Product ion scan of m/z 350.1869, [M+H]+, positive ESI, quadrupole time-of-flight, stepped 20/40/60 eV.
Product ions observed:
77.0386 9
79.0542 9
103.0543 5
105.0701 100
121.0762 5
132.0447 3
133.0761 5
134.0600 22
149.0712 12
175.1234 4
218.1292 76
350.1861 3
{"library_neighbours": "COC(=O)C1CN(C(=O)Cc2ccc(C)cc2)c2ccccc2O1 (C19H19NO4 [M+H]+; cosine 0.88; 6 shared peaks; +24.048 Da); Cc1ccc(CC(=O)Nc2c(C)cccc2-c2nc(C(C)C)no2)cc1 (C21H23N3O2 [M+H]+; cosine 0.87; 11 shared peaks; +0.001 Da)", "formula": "C21H23N3O2", "precursor_ion": "C21H24N3O2+", "fragments": "218.1292 C12H16N3O+; 175.1234 C11H15N2+; 134.0600 C8H8NO+; 133.0761 C8H9N2+; 105.0701 C8H9+; 103.0543 C8H7+; 79.0542 C6H7+; 77.0386 C6H5+", "diagnostic_ions": "77.0386 = phenyl", "groups": "amide; benzene ring", "smiles": "Cc1ccccc1CC(=O)Nc1c(C)cccc1-c1nc(C(C)C)no1"}
